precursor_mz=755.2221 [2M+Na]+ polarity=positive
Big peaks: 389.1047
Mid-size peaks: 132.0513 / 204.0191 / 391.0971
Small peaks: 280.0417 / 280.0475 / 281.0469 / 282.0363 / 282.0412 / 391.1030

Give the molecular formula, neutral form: C19H18N4O2S
Count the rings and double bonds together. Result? 13
Candidate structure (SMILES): O=C(CSc1nncn1C1CC1)Nc1ccc(Oc2ccccc2)cc1
MS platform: Bruker timsTOF Pro 2
Collision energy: 60 eV
Collision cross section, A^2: 272.5
